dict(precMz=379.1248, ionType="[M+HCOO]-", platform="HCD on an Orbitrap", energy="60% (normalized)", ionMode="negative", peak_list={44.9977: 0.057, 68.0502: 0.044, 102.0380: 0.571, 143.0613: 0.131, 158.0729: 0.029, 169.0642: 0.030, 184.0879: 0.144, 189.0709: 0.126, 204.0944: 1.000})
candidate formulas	C8H21ClF2N8S (-0.2 ppm), C16H25ClFO2P (+0.4 ppm), C16H19FN4OS (+0.7 ppm), C18H23ClN2S (-1.3 ppm); 32 CHNOPSFCl formulas within 5 ppm
formula	C16H19FN4OS
groups	urea, thioether, benzene ring, pyrazole, aryl fluoride
smiles	Cc1cc(C)n(-c2ccc(NC(=O)N3CCSCC3)cc2F)n1
